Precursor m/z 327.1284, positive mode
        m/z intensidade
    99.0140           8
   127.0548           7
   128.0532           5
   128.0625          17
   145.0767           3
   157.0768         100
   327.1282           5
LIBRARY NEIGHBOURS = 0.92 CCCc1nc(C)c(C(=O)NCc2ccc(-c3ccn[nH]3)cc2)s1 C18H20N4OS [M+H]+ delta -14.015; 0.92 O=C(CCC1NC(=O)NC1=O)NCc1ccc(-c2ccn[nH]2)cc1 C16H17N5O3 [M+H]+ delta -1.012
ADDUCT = [M+H]+
FORMULA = C17H18N4OS
GROUPS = amide; benzene ring; pyrazole; thiazole
SMILES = c1cc(-c2ccc(CNC(=O)c3cnc(CCC)s3)cc2)[nH]n1
NAME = 2-propyl-N-{[4-(1H-pyrazol-5-yl)phenyl]methyl}-1,3-thiazole-5-carboxamide
INSTRUMENT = Bruker timsTOF Pro 2
COLLISION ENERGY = 20/40/60 eV combined
CCS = 186.7
